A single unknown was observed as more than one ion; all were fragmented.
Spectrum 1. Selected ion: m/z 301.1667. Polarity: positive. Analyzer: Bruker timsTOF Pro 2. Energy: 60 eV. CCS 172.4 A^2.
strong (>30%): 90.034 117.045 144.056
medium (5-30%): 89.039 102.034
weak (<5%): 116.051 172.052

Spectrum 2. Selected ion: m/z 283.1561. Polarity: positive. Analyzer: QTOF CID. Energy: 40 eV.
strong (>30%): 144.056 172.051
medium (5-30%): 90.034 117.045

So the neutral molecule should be 300.1594 from 301.1667 as [M+H]+, 300.1594 from 283.1561 as [M+H-H2O]+.
{"formula": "C16H20N4O2", "fragments": "from the [M+H]+ precursor, 172.052 C9H6N3O+; 144.056 C8H6N3+; 89.039 C7H5+", "smiles": "CC(C)(O)CN(C(=O)c1ccc(-c2ncn[nH]2)cc1)C1CC1", "name": "N-cyclopropyl-N-(2-hydroxy-2-methylpropyl)-4-(1H-1,2,4-triazol-5-yl)benzamide"}
